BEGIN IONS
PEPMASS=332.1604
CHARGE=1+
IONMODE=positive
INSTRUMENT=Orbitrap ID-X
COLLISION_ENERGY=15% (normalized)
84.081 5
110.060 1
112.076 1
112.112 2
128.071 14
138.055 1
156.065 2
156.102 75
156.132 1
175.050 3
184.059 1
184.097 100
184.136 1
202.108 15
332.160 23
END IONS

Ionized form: [M+H]+
Formula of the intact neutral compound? C17H21N3O4
What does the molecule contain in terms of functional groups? ester, methoxy, aniline nitrogen, benzene ring, piperidine
Assigned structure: CCOC(=O)C1CCN(c2nc(-c3ccc(OC)cc3)no2)CC1
Library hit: ethyl 1-[3-(4-methoxyphenyl)-1,2,4-oxadiazol-5-yl]piperidine-4-carboxylate
